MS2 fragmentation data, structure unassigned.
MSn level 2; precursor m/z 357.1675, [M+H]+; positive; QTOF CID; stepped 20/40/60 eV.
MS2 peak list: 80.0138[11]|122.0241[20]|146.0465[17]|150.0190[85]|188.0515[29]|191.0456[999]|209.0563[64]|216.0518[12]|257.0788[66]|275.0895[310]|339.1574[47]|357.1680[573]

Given [M+H]+, one obtains M = 357.1675 - 1.0073 = 356.1602 Da.
My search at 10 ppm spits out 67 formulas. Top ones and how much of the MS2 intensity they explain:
C9H22ClFN10O2 +0.7 ppm, 96%
C10H26ClN8O2P -0.7 ppm, 96%
C17H20N6O3 +1.5 ppm, 98%
C17H28N2O2S2 +2.8 ppm, 98%
C15H25N4O4P -3.1 ppm, 98%
Result: C17H20N6O3 (+1.5 ppm, RDBE 11). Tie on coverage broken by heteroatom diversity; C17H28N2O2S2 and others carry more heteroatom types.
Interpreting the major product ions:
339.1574 C17H19N6O2+, loss of water (H2O)
275.0895 C11H11N6O3+, loss of C6H10
257.0788 C11H9N6O2+, loss of C6H12O
191.0456 C9H7N2O3+, loss of C8H14N4
Substructure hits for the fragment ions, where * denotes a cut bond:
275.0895 *n1cnc(NC(=O)c2c(C)oc3ncn(C)c(=O)c23)n1
191.0456 *C(=O)c1c(C)oc2ncn(C)c(=O)c12
The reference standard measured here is N-(1-cyclohexyl-1H-1,2,4-triazol-3-yl)-3,6-dimethyl-4-oxo-3H,4H-furo[2,3-d]pyrimidine-5-carboxamide, C17H20N6O3, o1c(C)c(C(=O)Nc2ncn(C3CCCCC3)n2)c2c(=O)n(C)cnc12.
